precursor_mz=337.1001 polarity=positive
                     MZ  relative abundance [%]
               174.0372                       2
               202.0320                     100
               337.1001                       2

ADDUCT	[M+H]+
CANDIDATE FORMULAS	C11H20N4O4S2 (+0.7 ppm), C19H16N2O2S (-1.3 ppm), C10H22ClFN2O5S (+1.9 ppm); 44 CHNOPSFCl formulas within 5 ppm
FORMULA	C19H16N2O2S
FRAGMENTS	202.0320 C11H8NOS+
SMILES	CC(=O)c1ccc(NC(=O)CSc2nccc3ccccc23)cc1
INSTRUMENT	Orbitrap ID-X
COLLISION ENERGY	20% (normalized)
